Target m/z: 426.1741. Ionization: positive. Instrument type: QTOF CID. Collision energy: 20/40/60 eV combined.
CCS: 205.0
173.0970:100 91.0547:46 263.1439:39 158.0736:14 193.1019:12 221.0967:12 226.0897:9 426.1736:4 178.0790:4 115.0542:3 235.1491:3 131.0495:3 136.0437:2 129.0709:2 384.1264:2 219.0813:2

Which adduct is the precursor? [M+H]+. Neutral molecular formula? C24H27NO4S. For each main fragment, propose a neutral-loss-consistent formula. 226.0897 C11H16NO2S+; 173.0970 C12H13O+; 158.0736 C11H10O+; 131.0495 C9H7O+; 115.0542 C9H7+; 91.0547 C7H7+. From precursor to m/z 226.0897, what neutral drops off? C13H12O2. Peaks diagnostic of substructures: 91.0547 = benzyl/tropylium. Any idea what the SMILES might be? CC(C)c1ccc2occ(CC(=O)N(Cc3ccccc3)C3CCS(=O)(=O)C3)c2c1.
